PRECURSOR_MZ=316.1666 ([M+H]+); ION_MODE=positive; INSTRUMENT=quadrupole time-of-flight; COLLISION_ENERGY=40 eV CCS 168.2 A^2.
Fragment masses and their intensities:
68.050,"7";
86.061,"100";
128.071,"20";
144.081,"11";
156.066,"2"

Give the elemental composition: C17H21N3O3
Putative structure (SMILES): CC(=O)N1CC(O)CC1C(=O)NCCc1cccc2[nH]ccc12
What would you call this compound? (2R,4R)-1-acetyl-4-hydroxy-N-[2-(1H-indol-4-yl)ethyl]pyrrolidine-2-carboxamide
